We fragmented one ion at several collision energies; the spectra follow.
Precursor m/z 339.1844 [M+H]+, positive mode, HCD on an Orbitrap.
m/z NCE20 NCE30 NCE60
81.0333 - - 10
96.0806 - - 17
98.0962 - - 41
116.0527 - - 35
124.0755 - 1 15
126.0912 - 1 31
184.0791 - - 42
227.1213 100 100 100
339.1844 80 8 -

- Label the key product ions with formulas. 227.1213 C11H19N2OS+; 184.0791 C9H14NOS+; 126.0912 C7H12NO+; 124.0755 C7H10NO+; 116.0527 C5H10NS+; 98.0962 C6H12N+; 96.0806 C6H10N+
- Anyone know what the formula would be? C16H26N4O2S
- Chemical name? 4-(1-{[3-(propan-2-yl)-1,2,4-oxadiazol-5-yl]methyl}piperidine-3-carbonyl)thiomorpholine
- Identify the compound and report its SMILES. CC(C)c1noc(CN2CCCC(C(=O)N3CCSCC3)C2)n1
